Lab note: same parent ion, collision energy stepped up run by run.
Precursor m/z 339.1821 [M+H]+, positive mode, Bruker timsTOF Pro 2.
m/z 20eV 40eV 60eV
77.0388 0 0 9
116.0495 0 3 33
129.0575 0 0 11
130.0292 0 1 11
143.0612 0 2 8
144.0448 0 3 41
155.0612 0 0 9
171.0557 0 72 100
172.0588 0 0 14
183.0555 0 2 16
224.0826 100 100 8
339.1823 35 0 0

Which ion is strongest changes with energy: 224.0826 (C13H10N3O+) at the low end, 171.0557 (C10H7N2O+) at the high end.
{"fragments": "224.0826 C13H10N3O+, 183.0555 C11H7N2O+, 171.0557 C10H7N2O+", "formula": "C19H22N4O2", "smiles": "CN(CC1CCOC1)C(=O)c1cnn(CCC#N)c1-c1ccccc1"}
